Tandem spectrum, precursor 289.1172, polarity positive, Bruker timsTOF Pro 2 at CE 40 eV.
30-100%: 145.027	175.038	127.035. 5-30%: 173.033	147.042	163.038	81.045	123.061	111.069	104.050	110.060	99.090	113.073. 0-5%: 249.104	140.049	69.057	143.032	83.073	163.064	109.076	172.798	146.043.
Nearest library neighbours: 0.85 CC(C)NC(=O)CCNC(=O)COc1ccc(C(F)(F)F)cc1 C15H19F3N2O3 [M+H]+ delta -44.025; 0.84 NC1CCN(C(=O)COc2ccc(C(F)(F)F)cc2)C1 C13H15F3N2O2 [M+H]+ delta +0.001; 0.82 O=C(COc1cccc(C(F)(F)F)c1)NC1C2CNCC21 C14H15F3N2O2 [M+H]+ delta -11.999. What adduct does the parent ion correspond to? [M+H]+. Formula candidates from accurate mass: C13H15F3N2O2 (+4.7 ppm), C8H22ClN4O3P (-6.5 ppm), C16H12N6 (-8.4 ppm); 36 CHNOPSFCl formulas within 10 ppm. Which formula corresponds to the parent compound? C13H15F3N2O2. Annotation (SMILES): NC1CCN(C(=O)COc2cccc(C(F)(F)F)c2)C1.
